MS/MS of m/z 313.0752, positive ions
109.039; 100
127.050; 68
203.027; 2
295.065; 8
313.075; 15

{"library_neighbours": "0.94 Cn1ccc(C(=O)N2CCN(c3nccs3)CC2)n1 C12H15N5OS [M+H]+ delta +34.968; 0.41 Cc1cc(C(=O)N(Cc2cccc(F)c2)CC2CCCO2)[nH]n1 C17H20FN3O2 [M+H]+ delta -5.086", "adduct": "[M+H]+", "formula": "C15H12N4O2S", "fragments": "295.065 C15H11N4OS+; 109.039 C5H5N2O+", "smiles": "Cn1ccc(C(=O)Nc2nc3c(s2)COc2ccccc2-3)n1", "instrument": "Orbitrap ID-X", "collision_energy": "NCE 30"}
